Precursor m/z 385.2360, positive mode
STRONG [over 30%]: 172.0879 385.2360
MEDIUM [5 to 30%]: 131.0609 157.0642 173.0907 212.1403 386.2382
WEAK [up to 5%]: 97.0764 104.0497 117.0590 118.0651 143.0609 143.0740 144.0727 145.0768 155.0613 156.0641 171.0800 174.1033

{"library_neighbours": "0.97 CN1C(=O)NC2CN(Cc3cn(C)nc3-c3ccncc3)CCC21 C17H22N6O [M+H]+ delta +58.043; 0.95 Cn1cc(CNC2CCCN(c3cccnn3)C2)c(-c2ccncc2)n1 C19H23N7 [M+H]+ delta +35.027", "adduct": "[M+H]+", "candidate_formulas": "C22H31F3O2 (+2.9 ppm), C20H28N6O2 (+3.5 ppm), C20H36N2OS2 (+4.7 ppm); 54 CHNOPSFCl formulas within 10 ppm", "formula": "C20H28N6O2", "fragments": "212.1403 C10H18N3O2+, 172.0879 C10H10N3+, 131.0609 C8H7N2+", "groups": "amide, tertiary amine, pyridine, piperazine, morpholine, pyrazole", "smiles": "Cn1cc(CN2CCN(CC(=O)N3CCOCC3)CC2)c(-c2ccncc2)n1", "instrument": "Bruker timsTOF Pro 2", "collision_energy": "stepped 20/40/60 eV", "ccs": "194.3"}
